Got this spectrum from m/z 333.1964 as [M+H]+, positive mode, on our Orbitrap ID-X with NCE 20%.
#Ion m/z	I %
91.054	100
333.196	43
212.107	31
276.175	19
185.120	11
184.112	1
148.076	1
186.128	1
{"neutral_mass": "332.1889", "precursor_ion": "C22H25N2O+", "diagnostic_ions": "91.054 = benzyl/tropylium", "formula": "C22H24N2O", "rdbe": "12", "smiles": "c1cc(-c2cc(C(=O)N(C)Cc3ccccc3)c(C)[nH]2)cc(C)c1C"}
